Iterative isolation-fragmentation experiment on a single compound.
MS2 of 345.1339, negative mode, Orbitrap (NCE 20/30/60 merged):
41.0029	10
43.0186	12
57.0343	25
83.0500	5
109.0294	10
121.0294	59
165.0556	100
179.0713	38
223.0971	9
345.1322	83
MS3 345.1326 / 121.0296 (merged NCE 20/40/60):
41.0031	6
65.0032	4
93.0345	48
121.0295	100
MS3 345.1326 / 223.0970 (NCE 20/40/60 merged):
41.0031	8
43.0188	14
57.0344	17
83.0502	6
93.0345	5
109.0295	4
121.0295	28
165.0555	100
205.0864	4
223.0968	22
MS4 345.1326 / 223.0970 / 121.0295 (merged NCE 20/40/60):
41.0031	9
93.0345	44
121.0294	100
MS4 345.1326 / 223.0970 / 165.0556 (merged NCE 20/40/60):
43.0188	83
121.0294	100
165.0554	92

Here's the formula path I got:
C19H21O6-, minus C12H16O4 gives C7H5O2-
C19H21O6-, minus C7H6O2 gives C12H15O4-, minus C5H10O2 gives C7H5O2-
C19H21O6-, minus C7H6O2 gives C12H15O4-, minus C3H6O gives C9H9O3-
Question: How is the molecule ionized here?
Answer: [M-H]-
Question: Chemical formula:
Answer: C19H22O6
Question: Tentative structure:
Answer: O=C(CCc1ccc(O)c(O)c1)CCC(O)Cc1ccc(O)c(O)c1
